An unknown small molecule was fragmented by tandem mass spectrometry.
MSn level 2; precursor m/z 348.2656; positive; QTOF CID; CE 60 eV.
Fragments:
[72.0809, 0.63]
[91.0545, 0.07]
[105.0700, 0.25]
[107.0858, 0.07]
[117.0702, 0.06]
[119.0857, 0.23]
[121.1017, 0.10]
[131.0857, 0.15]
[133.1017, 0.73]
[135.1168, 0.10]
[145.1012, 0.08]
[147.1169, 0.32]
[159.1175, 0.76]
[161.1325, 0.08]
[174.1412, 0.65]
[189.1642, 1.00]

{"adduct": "[M+H]+", "formula": "C20H33N3O2", "smiles": "Cc1cc(C(C)(C)C)cc(C)c1CCNC(=O)C(NC(N)=O)C(C)C"}
